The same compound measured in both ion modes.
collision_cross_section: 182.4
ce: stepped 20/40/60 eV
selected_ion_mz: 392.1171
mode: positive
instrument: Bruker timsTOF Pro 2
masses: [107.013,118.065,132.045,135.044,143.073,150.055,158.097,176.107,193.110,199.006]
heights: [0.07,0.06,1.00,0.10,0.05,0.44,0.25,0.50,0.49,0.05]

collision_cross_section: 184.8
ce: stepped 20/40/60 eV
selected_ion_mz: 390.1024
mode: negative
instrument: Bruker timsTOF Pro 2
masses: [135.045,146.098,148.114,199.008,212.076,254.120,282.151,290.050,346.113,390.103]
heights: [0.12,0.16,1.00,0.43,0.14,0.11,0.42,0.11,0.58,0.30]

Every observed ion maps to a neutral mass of 391.1098 from 392.1171 as [M+H]+; 391.1097 from 390.1024 as [M-H]-.
1. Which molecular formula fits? C19H21NO6S
2. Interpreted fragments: from the [M+H]+ precursor, 193.110 C11H15NO2+; 176.107 C11H14NO+; 158.097 C11H12N+; 150.055 C8H8NO2+; 132.045 C8H6NO+
3. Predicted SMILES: CCCCN(c1ccccc1C(=O)O)S(=O)(=O)c1ccc2c(c1)OCCO2
